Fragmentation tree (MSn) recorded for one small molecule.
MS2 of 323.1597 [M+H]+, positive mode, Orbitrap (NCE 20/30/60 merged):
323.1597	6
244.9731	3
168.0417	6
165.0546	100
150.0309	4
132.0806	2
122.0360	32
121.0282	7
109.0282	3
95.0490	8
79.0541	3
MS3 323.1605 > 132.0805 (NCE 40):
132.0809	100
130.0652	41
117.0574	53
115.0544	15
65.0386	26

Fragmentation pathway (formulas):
C16H23N2O5+ -(C7H13NO5)-> C9H10N+
Q: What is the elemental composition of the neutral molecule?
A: C16H22N2O5
Q: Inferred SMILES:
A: COc1cccc(C(=O)N2CCN(C(C)C(=O)O)CC2)c1OC
